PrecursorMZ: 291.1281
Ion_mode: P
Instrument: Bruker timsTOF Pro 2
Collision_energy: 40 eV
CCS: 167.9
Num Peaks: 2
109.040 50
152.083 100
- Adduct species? [M+H]+
- Which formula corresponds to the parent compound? C14H18N4OS
- Molecular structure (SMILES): Cn1nccc1C(=O)NCCN1CCc2sccc2C1
